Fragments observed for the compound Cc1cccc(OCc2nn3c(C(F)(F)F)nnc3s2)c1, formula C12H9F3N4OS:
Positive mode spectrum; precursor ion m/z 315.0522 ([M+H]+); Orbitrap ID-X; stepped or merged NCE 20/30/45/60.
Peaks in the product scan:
```text
[315.052,100] (C12H10F3N4OS+),
[208.002,77],
[146.060,72],
[180.992,48],
[91.054,42] (C7H7+),
[121.064,40] (C8H9O+),
[108.057,29],
[45.033,27],
[199.002,18],
[178.996,14],
[109.065,13] (C7H9O+),
[112.966,12],
[93.070,11] (C7H9+),
[84.985,10],
[57.987,9],
[119.060,7],
[95.049,7] (C6H7O+),
[147.067,6],
[118.065,6],
[107.049,6] (C7H7O+)
```
